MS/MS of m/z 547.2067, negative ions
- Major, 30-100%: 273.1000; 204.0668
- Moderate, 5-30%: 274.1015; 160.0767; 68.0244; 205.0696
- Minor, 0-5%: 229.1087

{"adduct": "[2M-H]-", "formula": "C13H14N4O3", "fragments": "273.1000 C13H13N4O3-, 204.0668 C11H10NO3-, 160.0767 C10H10NO-, 68.0244 C2H2N3-", "groups": "carboxylic acid, amide, benzene ring", "smiles": "O=C(CCn1cncn1)NCc1cccc(C(=O)O)c1", "instrument": "Bruker timsTOF Pro 2", "collision_energy": "stepped 20/40/60 eV", "ccs": "240.3"}
